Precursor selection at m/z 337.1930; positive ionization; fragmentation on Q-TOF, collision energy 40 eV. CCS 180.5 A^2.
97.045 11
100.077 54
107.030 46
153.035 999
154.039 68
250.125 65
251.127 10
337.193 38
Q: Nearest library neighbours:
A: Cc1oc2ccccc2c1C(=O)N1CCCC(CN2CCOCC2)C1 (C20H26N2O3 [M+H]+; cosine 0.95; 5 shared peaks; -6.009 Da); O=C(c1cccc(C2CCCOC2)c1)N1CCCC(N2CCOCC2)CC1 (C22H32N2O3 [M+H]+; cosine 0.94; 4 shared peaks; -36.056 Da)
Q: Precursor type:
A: [M+H]+
Q: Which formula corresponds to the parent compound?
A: C18H25FN2O3
Q: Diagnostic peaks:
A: 100.077 = methylene-morpholinium
Q: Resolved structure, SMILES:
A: O=C(c1ccc(CO)c(F)c1)N1CCCC(CN2CCOCC2)C1
